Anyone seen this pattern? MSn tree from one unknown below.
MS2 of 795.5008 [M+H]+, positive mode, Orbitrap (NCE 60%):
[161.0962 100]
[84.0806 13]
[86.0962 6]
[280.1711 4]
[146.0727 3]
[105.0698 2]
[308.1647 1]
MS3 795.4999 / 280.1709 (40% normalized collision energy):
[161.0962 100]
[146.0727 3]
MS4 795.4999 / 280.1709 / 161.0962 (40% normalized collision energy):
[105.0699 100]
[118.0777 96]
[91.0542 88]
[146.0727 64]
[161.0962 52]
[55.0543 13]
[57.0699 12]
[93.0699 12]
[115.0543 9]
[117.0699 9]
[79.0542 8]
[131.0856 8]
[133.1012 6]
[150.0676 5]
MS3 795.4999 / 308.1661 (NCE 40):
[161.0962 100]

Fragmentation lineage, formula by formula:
C43H67N6O8+, minus C24H45N5O7 gives C19H22NO+, minus C8H9N gives C11H13O+
C43H67N6O8+, minus C23H45N5O6 gives C20H22NO2+
Formula	C43H66N6O8
Smiles	CCN(CC)CCCCC(NC(=O)C(CC(C)C)NC(=O)C(C)NC(=O)C(Cc1ccccc1)NC(=O)c1ccc(C(C)(C)C)cc1)C(=O)NC(CO)C(=O)OC
